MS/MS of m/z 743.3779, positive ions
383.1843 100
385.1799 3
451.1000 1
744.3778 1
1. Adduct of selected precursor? [2M+Na]+
2. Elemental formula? C22H24N4O
3. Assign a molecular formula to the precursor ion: C44H48N8NaO2+
4. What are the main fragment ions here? 383.1843 C22H24N4NaO+
5. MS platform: Bruker timsTOF Pro 2
6. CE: 20/40/60 eV combined
7. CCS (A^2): 269.1
